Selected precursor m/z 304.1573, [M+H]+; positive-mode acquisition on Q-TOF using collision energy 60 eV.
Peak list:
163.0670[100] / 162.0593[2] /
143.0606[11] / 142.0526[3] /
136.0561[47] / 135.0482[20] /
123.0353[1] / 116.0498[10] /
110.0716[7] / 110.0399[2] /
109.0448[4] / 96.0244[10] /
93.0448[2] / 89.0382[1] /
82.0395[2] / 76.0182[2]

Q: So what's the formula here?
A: C15H18FN5O
Q: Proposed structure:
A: COC1CC(c2nnc3n2CCC3)N(c2ncccc2F)C1
